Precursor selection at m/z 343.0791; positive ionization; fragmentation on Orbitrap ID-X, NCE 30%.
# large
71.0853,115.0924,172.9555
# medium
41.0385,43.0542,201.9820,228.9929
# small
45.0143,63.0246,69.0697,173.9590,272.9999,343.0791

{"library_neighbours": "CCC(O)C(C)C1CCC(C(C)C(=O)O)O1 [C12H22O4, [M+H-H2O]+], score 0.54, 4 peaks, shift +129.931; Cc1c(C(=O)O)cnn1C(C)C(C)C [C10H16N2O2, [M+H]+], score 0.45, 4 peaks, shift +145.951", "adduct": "[M+H-H2O]+", "formula": "C14H19BCl2N2O4", "fragments": "172.9555 C7H3Cl2O+, 115.0924 C5H12BO2+, 71.0853 C5H11+", "smiles": "CC(C)CC(NC(=O)CNC(=O)c1cc(Cl)ccc1Cl)B(O)O", "name": "Ixazomib"}
